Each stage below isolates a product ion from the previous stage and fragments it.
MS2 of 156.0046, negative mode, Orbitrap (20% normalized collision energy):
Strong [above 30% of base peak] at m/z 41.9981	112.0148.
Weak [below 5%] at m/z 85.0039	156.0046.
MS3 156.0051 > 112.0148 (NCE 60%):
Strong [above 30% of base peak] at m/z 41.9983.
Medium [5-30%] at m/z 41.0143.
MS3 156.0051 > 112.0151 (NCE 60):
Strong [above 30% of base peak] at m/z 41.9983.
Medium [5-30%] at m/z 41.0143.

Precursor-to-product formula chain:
C4H2N3O4- -(CO2)-> C3H2N3O2-
C4H2N3O4- -(CO2)-> C3H2N3O2-
State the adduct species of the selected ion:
[M-H]-
Based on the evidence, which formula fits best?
C4H3N3O4
Annotated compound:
Oxonic Acid
Elucidated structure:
O=C(O)c1nc(=O)[nH]c(=O)[nH]1
